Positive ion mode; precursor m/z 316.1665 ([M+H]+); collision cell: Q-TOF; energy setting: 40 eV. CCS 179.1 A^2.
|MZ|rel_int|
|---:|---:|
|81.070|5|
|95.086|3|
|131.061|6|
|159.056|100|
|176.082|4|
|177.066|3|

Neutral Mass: 315.1583
Fragments: 176.082 C9H10N3O+; 159.056 C9H7N2O+; 131.061 C8H7N2+; 95.086 C7H11+; 81.070 C6H9+
Formula: C17H21N3O3
Smiles: Cc1ccn2cc(C(=O)NC3(CC(=O)O)CCCCC3)nc2c1
